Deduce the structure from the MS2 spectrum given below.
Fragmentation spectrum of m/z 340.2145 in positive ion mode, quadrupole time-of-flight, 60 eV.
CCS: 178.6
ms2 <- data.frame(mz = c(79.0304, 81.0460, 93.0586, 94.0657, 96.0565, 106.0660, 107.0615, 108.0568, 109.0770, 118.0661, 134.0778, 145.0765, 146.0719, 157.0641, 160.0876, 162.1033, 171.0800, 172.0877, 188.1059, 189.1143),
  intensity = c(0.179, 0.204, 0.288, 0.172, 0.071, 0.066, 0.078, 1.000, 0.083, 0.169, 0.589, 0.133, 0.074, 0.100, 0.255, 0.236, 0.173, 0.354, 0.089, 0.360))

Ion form [M+H]+; neutral M computed as 340.2145 - 1.0073 = 339.2072.
The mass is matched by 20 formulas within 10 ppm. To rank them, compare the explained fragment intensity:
C19H25N5O +3.9 ppm, 87%
C16H29N5OS -6.1 ppm, 87%
C16H26FN5O2 +0.5 ppm, 74%
C17H30N3O2P -1.0 ppm, 72%
C18H30ClN3O -1.5 ppm, 62%
Parsimony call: C19H25N5O (+3.9 ppm, RDBE 10) beats C16H29N5OS, which covers the fragments equally but needs more heteroatom kinds.
Assign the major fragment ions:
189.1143 C10H13N4+, loss of C9H13NO
172.0877 C10H10N3+, loss of C9H16N2O
162.1033 C9H12N3+, loss of C10H14N2O
160.0876 C9H10N3+, loss of C10H16N2O
108.0568 C5H6N3+, loss of C14H20N2O
93.0586 C6H7N+, loss of C13H19N4O
81.0460 C4H5N2+, loss of C15H21N3O
Bond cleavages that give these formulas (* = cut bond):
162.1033 *C1CCN(c2cnccn2)CC1
160.0876 *C1CCN(c2cnccn2)CC1
93.0586 *Nc1ccccc1
81.0460 *c1cnccn1
Taken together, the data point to N-[1-(phenylamino)propan-2-yl]-1-(pyrazin-2-yl)piperidine-4-carboxamide (C19H25N5O; CC(CNc1ccccc1)NC(=O)C1CCN(c2cnccn2)CC1).
